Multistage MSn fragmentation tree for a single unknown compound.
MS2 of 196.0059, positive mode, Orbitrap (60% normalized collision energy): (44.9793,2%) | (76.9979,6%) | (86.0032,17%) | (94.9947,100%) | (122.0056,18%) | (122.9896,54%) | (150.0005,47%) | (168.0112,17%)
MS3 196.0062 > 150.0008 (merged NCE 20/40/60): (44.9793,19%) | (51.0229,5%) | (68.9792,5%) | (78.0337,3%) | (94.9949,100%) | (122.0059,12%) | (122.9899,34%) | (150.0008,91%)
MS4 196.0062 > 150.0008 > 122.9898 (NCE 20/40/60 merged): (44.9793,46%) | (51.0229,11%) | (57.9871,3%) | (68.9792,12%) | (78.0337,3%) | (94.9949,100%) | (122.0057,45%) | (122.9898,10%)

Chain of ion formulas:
C8H6NO3S+ -(CH2O2)-> C7H4NOS+ -(CHN)-> C6H3OS+
Which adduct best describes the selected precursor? [M+H]+. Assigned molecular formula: C8H5NO3S. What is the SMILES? O=c1[nH]c(C(=O)O)cc2ccsc12. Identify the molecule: 7-oxo-6H,7H-thieno[2,3-c]pyridine-5-carboxylic acid.
